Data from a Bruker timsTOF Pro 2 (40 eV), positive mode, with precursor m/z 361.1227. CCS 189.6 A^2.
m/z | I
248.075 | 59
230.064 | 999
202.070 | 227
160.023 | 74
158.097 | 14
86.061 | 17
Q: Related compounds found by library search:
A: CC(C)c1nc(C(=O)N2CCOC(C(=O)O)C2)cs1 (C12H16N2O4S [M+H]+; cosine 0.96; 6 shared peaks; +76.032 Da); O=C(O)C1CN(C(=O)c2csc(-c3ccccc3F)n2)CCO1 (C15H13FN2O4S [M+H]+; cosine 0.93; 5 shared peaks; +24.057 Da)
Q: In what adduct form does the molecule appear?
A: [M+H]+
Q: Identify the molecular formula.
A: C18H20N2O4S
Q: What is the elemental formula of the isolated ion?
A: C18H21N2O4S+
Q: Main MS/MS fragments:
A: 230.064 C13H12NOS+; 202.070 C12H12NS+; 160.023 C9H6NS+
Q: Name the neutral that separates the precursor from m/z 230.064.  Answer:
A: C5H9NO3
Q: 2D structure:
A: CC(C)c1ccc(-c2nc(C(=O)N3CCOCC3C(=O)O)cs2)cc1
